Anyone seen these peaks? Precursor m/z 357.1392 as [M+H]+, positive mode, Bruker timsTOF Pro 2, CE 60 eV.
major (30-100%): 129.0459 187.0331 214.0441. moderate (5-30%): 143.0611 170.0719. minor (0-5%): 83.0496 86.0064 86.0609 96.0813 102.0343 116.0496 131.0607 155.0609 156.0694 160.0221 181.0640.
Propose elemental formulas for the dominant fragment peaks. 214.0441 C11H8N3S+; 170.0719 C10H8N3+; 143.0611 C9H7N2+; 129.0459 C8H5N2+; 102.0343 C7H4N+
What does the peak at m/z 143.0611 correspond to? C9H7N2+
So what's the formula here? C18H20N4O2S
Predicted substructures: amide, benzene ring, imidazole, thiazole
Compound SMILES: CN(CC1CCOC1)C(=O)Cn1c(-c2cscn2)nc2ccccc21
So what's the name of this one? N-methyl-N-[(oxolan-3-yl)methyl]-2-[2-(1,3-thiazol-4-yl)-1H-1,3-benzodiazol-1-yl]acetamide
